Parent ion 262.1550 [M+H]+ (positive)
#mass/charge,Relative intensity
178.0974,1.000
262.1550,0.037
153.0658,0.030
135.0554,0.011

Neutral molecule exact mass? 261.1477. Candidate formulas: C14H19N3O2 (0.0 ppm), C9H20ClN7 (+3.3 ppm), C9H19F4N3O (+5.0 ppm); 5 CHNOPSFCl formulas within 5 ppm. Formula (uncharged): C14H19N3O2. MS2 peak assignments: 178.0974 C9H12N3O+. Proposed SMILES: c12c(C(=O)N3CCOCC3C3CC3)n[nH]c1CCC2. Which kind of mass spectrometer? Orbitrap ID-X. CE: 20% (normalized).
